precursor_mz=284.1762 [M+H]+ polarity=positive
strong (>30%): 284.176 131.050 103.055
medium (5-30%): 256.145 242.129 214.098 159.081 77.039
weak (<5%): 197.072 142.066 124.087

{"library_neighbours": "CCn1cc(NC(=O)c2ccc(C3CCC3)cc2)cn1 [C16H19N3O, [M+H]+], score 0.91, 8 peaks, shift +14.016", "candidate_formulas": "C9H23ClFN7 (+0.6 ppm), C17H21N3O (+1.6 ppm), C11H23F2N3O3 (-6.4 ppm); 15 CHNOPSFCl formulas within 10 ppm", "formula": "C17H21N3O", "diagnostic_ions": "77.039 = phenyl", "smiles": "C1CC(c2ccc(C(=O)Nc3cnn(CCC)c3)cc2)C1", "instrument": "Bruker timsTOF Pro 2", "collision_energy": "stepped 20/40/60 eV", "ccs": "180.7"}
